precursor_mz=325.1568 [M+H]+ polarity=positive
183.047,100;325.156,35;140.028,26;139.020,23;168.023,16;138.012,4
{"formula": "C16H21FN2O4", "smiles": "COc1ccc(F)c(C(=O)N2CC3OCCN(C)C3C2)c1OC", "instrument": "Bruker timsTOF Pro 2", "collision_energy": "20/40/60 eV combined", "ccs": "175.9"}
